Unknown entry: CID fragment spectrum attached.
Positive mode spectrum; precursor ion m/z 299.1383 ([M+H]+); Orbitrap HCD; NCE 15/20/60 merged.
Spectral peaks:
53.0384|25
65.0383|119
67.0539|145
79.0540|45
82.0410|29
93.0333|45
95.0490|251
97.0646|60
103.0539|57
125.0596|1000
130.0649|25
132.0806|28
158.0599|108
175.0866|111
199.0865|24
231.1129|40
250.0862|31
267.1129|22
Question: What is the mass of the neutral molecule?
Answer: 298.1317
Question: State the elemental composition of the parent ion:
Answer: C17H19N2O3+
Question: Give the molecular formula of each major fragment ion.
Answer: 175.0866 C10H11N2O+, 125.0596 C7H9O2+, 95.0490 C6H7O+, 67.0539 C5H7+, 65.0383 C5H5+
Question: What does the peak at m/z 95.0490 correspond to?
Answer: C6H7O+
Question: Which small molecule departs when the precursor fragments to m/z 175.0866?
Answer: C7H8O2
Question: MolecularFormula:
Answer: C17H18N2O3
Question: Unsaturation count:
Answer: 10
Question: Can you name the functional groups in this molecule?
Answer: amide, methoxy, benzene ring, indole, furan
Question: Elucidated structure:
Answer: COCC(NC(=O)c1cc2cccc(C)c2[nH]1)c1ccco1
